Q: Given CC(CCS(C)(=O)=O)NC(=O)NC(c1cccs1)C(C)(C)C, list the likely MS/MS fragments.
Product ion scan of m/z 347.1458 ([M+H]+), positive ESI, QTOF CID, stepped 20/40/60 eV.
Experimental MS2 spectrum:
LARGE: m/z 97.011, 111.027, 152.075, 153.074
MEDIUM: m/z 81.000, 86.097, 135.048, 347.145
